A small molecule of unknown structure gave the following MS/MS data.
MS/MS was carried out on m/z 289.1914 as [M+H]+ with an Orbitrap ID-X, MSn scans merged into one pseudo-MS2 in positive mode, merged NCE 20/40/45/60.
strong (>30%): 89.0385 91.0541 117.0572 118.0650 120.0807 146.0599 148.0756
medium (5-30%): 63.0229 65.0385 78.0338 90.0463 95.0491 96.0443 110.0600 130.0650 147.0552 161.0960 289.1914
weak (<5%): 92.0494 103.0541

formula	C17H24N2O2
groups	amide, alcohol, pyridine, pyrrolidine
name	[1-(2-cyclopropylpyridine-3-carbonyl)-3-propylpyrrolidin-3-yl]methanol
smiles	CCCC1(CO)CCN(C(=O)c2cccnc2C2CC2)C1
